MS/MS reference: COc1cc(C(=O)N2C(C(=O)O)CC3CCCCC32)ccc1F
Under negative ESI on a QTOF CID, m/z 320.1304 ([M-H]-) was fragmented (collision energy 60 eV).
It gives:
89.0026; 162 <C6HO-> / 90.0101; 164 <C6H2O-> / 103.0180; 24 <C7H3O-> / 110.0166; 999 / 125.0408; 84 <C7H6FO-> / 165.0220; 56 / 177.0227; 46 <C9H4FNO2-> / 178.0314; 150 <C9H5FNO2-> / 212.1081; 30 <C14H14NO-> / 217.0561; 28 <C12H8FNO2-> / 226.1241; 61 <C15H16NO-> / 232.1152; 32 <C14H15FNO-> / 260.1098; 612 <C15H15FNO2->
